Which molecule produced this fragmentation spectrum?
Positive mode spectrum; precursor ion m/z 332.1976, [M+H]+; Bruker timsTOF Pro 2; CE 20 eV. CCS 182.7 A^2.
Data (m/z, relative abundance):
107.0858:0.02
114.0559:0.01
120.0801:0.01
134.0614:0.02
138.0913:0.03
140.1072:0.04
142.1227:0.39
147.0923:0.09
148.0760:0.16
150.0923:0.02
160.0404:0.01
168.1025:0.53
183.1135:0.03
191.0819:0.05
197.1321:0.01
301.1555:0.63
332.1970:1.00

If [M+H]+ is correct, the neutral compound is 332.1976 - 1.0073 = 331.1903 Da.
24 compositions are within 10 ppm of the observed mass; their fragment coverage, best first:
C18H25N3O3 +2.2 ppm, 99%
C11H25N9OS +0.1 ppm, 98%
C11H22FN9O2 +6.9 ppm, 97%
C12H26N7O2P +5.3 ppm, 96%
In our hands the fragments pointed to C18H25N3O3: +2.2 ppm, RDBE 8.
Fragments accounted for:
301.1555 C17H21N2O3+, loss of methylamine (CH5N)
191.0819 C10H11N2O2+, loss of C8H15NO
168.1025 C9H14NO2+, loss of C9H12N2O
148.0760 C9H10NO+, loss of C9H16N2O2
147.0923 C9H11N2+, loss of C9H15NO3
142.1227 C8H16NO+, loss of C10H10N2O2
140.1072 C8H14NO+, loss of C10H12N2O2
Fragments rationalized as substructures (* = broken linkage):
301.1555 *C(=O)c1ccc(CNC(=O)N2CCC3(CCCOC3)C2)cc1
191.0819 *C(=O)NCc1ccc(C(=O)NC)cc1
168.1025 *C(=O)N1CCC2(CCCOC2)C1
148.0760 *Cc1ccc(C(=O)NC)cc1
Assigned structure CNC(=O)c1ccc(CNC(=O)N2CCC3(CCCOC3)C2)cc1; molecular formula C18H25N3O3.
